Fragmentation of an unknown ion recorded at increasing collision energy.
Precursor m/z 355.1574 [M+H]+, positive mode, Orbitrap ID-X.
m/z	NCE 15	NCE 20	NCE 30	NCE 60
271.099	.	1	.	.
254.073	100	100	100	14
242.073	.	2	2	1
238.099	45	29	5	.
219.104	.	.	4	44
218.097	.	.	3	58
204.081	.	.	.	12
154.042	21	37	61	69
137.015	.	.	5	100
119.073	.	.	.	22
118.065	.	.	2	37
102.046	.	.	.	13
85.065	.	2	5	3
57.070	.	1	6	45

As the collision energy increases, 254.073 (C16H13ClN+) gives way to 137.015 (C8H6Cl+) as the dominant ion.
formula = C21H23ClN2O
smiles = c1(Cl)ccccc1C(CNC(=O)CC(C)C)c1c[nH]c2ccccc12
name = N-[2-(2-chlorophenyl)-2-(1H-indol-3-yl)ethyl]-3-methylbutanamide
